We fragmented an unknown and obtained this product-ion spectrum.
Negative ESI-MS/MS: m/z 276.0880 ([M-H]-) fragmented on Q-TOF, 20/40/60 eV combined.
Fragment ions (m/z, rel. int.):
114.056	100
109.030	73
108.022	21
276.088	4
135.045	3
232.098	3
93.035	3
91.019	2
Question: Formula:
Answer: C14H15NO5
Question: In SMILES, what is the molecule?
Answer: O=C(O)C1CCCN1C(=O)C1COc2ccccc2O1
